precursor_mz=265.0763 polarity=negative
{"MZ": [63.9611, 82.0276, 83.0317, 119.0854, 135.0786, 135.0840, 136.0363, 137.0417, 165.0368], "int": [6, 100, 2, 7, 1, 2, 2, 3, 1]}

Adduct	[M-H]-
Formula	C11H14N4O2S
Smiles	Cc1cc(C)c(S(=O)(=O)Nc2ncn[nH]2)c(C)c1
Instrument	Bruker timsTOF Pro 2
Collision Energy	60 eV
Ccs	166.7
